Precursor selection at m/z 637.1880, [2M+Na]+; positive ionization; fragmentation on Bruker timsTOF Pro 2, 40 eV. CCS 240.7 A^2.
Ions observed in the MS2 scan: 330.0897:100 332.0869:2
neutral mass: 307.0991
formula: C14H17N3O3S
precursor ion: C28H34N6NaO6S2+
